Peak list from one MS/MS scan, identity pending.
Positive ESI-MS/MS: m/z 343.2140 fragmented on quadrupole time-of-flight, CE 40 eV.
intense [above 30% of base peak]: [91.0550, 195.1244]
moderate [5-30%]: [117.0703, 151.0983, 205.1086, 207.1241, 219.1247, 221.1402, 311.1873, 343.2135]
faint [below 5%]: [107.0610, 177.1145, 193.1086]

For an [M+H]+ ion, the uncharged species has mass 343.2140 - 1.0073 = 342.2067 Da.
10 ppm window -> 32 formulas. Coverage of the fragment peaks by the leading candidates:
C12H26N10S +1.3 ppm, 92%
C19H26N4O2 +3.4 ppm, 100%
C12H23FN10O +7.9 ppm, 100%
Coverage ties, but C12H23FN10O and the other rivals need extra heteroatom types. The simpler C19H26N4O2 is right (+3.4 ppm; RDBE 9).
MS2 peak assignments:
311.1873 C18H23N4O+, loss of methanol (CH4O)
221.1402 C11H17N4O+, loss of C8H10O
219.1247 C11H15N4O+, loss of C8H12O
195.1244 C9H15N4O+, loss of C10H12O
151.0983 C7H11N4+, loss of C12H16O2
117.0703 C9H9+, loss of C10H18N4O2
91.0550 C7H7+, loss of C12H20N4O2; benzyl/tropylium
Rough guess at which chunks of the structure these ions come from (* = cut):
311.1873 *CC(Cc1ccccc1)N(C)c1cc(N2CCOCC2)ncn1
195.1244 *N(C)c1cc(N2CCOCC2)ncn1
117.0703 *CC(*)Cc1ccccc1
91.0550 *Cc1ccccc1
Solution: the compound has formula C19H26N4O2 and SMILES COCC(Cc1ccccc1)N(C)c1cc(N2CCOCC2)ncn1.
